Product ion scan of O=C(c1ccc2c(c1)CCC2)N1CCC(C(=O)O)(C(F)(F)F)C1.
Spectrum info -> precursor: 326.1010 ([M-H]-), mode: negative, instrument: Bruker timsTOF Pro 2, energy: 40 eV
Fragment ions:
<mz>262.105 98.041 109.027 222.092 115.055 143.050 260.089 163.057</mz>
<intensity>100 49 30 24 22 20 20 15</intensity>
<assignment>"C15H14F2NO-" "" "C4H4F3-" "C15H12NO-" "C9H7-" "C10H7O-" "C15H12F2NO-" ""</assignment>
